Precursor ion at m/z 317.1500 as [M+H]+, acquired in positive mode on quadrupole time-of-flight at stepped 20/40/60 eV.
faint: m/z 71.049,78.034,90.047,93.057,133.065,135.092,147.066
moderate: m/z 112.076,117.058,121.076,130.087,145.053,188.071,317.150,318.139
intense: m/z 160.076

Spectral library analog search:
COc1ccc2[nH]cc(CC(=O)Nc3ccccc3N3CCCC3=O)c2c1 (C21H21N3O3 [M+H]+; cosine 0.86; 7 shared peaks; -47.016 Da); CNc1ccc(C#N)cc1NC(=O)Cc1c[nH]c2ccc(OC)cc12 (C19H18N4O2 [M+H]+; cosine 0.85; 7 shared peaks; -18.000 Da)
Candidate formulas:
C10H26ClN4O3P (-1.2 ppm), C17H20N2O4 (+1.3 ppm), C10H17FN8O3 (+6.2 ppm), C15H17FN6O (-6.5 ppm); 46 CHNOPSFCl formulas within 10 ppm
Write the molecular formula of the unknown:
C17H20N2O4
What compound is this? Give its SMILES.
COc1ccc2[nH]cc(CC(=O)NC3CC(CC(=O)O)C3)c2c1
Compound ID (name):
2-{3-[2-(5-methoxy-1H-indol-3-yl)acetamido]cyclobutyl}acetic acid
